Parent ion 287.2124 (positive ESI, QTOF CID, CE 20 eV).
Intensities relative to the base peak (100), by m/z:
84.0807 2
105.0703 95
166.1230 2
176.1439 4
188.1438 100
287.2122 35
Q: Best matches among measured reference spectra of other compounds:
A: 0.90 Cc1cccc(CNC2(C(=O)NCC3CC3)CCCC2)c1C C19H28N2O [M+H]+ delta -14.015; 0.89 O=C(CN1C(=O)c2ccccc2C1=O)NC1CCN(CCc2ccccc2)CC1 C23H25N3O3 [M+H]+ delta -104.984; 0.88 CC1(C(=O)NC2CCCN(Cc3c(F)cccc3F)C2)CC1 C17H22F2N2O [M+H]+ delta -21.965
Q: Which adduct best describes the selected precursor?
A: [M+H]+
Q: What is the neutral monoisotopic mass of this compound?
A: 286.2045
Q: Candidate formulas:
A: C18H26N2O (+2.1 ppm), C8H24F2N8O (+3.5 ppm), C16H31O2P (-3.6 ppm); 8 CHNOPSFCl formulas within 10 ppm
Q: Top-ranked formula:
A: C18H26N2O
Q: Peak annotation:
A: 188.1438 C13H18N+, 176.1439 C12H18N+, 105.0703 C8H9+
Q: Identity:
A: N-(cyclopropylmethyl)-1-{[(2-methylphenyl)methyl]amino}cyclopentane-1-carboxamide
Q: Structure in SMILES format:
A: Cc1ccccc1CNC1(C(=O)NCC2CC2)CCCC1
